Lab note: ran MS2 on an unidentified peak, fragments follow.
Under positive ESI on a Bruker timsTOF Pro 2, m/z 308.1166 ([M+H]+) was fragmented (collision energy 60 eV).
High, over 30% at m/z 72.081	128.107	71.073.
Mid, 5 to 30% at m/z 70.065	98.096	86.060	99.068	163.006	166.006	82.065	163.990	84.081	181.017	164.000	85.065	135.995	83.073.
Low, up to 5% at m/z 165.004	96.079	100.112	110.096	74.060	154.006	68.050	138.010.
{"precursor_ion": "C15H19ClN3O2+", "formula": "C15H18ClN3O2", "smiles": "CC1COCCN(Cc2nc3ccc(Cl)cc3c(=O)[nH]2)C1"}
